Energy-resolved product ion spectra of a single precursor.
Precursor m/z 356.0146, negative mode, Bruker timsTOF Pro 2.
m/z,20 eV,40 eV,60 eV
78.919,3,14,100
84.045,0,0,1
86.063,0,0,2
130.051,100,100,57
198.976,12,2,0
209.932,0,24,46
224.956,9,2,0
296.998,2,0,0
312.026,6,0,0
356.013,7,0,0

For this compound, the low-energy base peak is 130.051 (C5H8NO3-) and the high-energy base peak is 78.919 (Br-).
Adduct	[M-H]-
Fragments	209.932 C8H3BrO2-, 198.976 C8H8BrO-, 130.051 C5H8NO3-, 78.919 Br-
Formula	C14H16BrNO5
Name	4-[2-(5-bromo-2-methoxyphenyl)acetyl]morpholine-3-carboxylic acid
Smiles	COc1ccc(Br)cc1CC(=O)N1CCOCC1C(=O)O
